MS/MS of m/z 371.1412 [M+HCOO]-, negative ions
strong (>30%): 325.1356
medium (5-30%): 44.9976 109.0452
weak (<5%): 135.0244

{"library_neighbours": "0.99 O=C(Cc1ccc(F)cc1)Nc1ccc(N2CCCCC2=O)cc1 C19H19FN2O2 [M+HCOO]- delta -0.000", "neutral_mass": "326.1431", "formula": "C19H19FN2O2", "fragments": "325.1356 C19H18FN2O2-", "neutral_losses": "CH2O2 (formic acid from the adduct) to 325.1356", "name": "2-(4-fluorophenyl)-N-[4-methyl-3-(2-oxopyrrolidin-1-yl)phenyl]acetamide", "smiles": "Cc1ccc(NC(=O)Cc2ccc(F)cc2)cc1N1CCCC1=O", "instrument": "Orbitrap ID-X", "collision_energy": "stepped or merged NCE 15/20/60"}
